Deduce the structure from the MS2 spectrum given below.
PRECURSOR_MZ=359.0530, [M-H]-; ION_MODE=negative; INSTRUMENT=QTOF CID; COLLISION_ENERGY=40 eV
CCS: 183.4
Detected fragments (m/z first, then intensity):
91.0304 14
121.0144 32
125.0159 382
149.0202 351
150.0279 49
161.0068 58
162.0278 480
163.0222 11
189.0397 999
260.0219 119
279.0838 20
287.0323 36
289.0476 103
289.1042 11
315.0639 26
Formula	C14H12ClF3N4O2
Smiles	O=C(O)c1ccc(Cl)c(CN2CCn3c(nnc3C(F)(F)F)C2)c1
